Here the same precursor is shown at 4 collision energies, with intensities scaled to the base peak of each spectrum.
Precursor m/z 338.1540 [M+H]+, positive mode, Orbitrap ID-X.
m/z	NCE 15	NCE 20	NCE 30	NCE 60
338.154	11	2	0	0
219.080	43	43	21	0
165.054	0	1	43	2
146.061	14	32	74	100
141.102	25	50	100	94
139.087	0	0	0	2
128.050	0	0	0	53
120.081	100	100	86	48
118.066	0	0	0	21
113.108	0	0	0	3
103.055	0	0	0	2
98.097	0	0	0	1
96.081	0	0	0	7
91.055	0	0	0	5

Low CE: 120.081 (C8H10N+) most intense. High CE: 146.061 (C9H8NO+) most intense.
Assign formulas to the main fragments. 219.080 C8H15N2O3S+; 146.061 C9H8NO+; 141.102 C7H13N2O+; 128.050 C9H6N+; 120.081 C8H10N+; 118.066 C8H8N+. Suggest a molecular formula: C16H23N3O3S. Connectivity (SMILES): CS(=O)(=O)NCC1CCCCN1C(=O)N1CCc2ccccc21.
